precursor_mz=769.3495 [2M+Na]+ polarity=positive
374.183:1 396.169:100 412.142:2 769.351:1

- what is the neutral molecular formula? C23H23N3O2
- Ring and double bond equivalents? 14
- Which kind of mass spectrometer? Bruker timsTOF Pro 2
- Energy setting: 20/40/60 eV combined
- CCS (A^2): 269.4
